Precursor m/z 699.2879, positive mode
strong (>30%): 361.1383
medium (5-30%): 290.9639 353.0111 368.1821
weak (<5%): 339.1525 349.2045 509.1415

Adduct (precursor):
[2M+Na]+
Top-ranked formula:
C17H18N6O2
Calculated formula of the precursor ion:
C34H36N12NaO4+
Instrument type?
Bruker timsTOF Pro 2
Collision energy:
stepped 20/40/60 eV
Collision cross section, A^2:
251.3
